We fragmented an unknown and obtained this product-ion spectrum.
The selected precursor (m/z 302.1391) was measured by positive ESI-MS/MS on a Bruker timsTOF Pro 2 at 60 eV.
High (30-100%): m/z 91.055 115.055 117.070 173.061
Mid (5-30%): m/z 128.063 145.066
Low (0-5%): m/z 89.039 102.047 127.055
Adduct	[M+H]+
Formula	C17H19NO4
Smiles	Cc1c(C(=O)N2CCC(C)(C(=O)O)C2)oc2c(C)cccc12
